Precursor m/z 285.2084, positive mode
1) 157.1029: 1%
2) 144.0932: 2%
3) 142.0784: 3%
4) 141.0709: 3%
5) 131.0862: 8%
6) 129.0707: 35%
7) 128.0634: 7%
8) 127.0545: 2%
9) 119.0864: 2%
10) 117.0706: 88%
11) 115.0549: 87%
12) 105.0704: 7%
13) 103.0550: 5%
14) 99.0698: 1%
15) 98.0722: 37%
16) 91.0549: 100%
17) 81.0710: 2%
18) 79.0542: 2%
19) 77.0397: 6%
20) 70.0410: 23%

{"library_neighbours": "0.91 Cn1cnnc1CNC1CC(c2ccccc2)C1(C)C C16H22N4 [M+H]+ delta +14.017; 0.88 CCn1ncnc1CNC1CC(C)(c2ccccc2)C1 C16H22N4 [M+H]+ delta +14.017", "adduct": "[M+H]+", "neutral_mass": "284.2001", "formula": "C17H24N4", "fragments": "131.0862 C10H11+; 129.0707 C10H9+; 128.0634 C10H8+; 117.0706 C9H9+; 115.0549 C9H7+; 98.0722 C4H8N3+; 91.0549 C7H7+; 70.0410 C2H4N3+", "smiles": "CCn1cnnc1CNC1CC(c2ccccc2)C1(C)C", "instrument": "Bruker timsTOF Pro 2", "collision_energy": "60 eV", "ccs": "175.3"}
